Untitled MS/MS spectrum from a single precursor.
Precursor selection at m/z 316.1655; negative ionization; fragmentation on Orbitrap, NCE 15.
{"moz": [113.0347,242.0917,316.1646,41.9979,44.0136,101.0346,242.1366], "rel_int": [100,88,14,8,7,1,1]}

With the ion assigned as [M-H]-, the free molecule has mass 316.1655 + 1.0073 = 317.1728.
5 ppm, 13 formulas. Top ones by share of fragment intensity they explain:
C11H24N7O2P -0.4 ppm, 99%
C12H23F4N3O2 +0.4 ppm, 51%
C13H27F3NO2P -1.2 ppm, 51%
C10H20FN9O2 +1.2 ppm, 99%
C17H23N3O3 -3.7 ppm, 99%
Rather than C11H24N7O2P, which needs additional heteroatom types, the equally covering C17H23N3O3 is selected (-3.7 ppm, RDBE 8).
Peak-by-peak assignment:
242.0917 C13H12N3O2-, loss of C4H10O
113.0347 C4H5N2O2-, loss of C13H17NO
44.0136 CH2NO-, loss of C16H20N2O2
41.9979 CNO-, loss of C16H22N2O2; cyanate
Bond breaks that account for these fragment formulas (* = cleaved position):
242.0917 *C(=O)NC(Cc1c[nH]c2ccccc12)C(=O)NC
113.0347 *C(=O)NC(*)C(=O)NC
Formula C17H23N3O3 - structure CNC(=O)C(Cc1c[nH]c2ccccc12)NC(=O)OC(C)(C)C.
